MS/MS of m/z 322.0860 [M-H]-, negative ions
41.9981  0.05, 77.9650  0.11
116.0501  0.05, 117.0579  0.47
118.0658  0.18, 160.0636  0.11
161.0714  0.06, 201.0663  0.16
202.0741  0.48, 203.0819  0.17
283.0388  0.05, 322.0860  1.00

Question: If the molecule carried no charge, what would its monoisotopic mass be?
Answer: 323.0940
Question: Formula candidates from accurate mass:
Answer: C17H14ClN5 (-1.5 ppm), C14H17N3O4S (-2.2 ppm), C14H23ClFNS2 (-3.6 ppm); 32 CHNOPSFCl formulas within 5 ppm
Question: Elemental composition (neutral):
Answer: C14H17N3O4S
Question: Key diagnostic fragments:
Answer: 41.9981 = cyanate
Question: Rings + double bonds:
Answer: 8
Question: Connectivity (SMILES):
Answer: O=C1CC(c2ccc(NS(=O)(=O)N3CCC3)cc2)CC(=O)N1
Question: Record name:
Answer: N-[4-(2,6-dioxopiperidin-4-yl)phenyl]azetidine-1-sulfonamide
Question: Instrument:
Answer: Orbitrap ID-X
Question: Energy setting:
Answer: merged NCE 20/45/60
